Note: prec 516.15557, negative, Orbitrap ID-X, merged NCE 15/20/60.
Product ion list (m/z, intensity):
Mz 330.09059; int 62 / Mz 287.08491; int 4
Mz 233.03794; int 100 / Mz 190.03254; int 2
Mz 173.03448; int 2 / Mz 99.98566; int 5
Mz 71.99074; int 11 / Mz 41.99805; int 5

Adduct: [M-H]-
Precursor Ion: C23H26N5O7S-
Formula: C23H27N5O7S
Smiles: CCN1CCN(C(=O)NC(C(=O)NC2C(=O)N3C2SC(C)(C)C3C(=O)O)c2ccccc2)C(=O)C1=O
Name: piperacillin
